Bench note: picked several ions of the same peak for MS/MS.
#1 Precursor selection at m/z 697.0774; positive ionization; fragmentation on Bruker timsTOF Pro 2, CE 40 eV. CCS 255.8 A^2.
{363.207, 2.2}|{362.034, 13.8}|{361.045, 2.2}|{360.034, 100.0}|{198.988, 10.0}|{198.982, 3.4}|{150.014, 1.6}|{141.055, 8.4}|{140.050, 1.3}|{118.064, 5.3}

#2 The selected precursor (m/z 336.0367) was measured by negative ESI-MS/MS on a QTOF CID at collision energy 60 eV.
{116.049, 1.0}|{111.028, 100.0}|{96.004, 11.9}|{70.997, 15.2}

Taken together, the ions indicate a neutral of 337.0441 from 697.0774 as [2M+Na]+, 337.0440 from 336.0367 as [M-H]-.
1. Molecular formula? C15H15NO4S2
2. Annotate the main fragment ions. from the [2M+Na]+ precursor, 360.034 C15H15NNaO4S2+, 198.988 C8H7O2S2+, 118.064 C8H8N+
3. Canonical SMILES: Cc1cc(S(=O)(=O)N2c3ccccc3CC2C(=O)O)sc1C
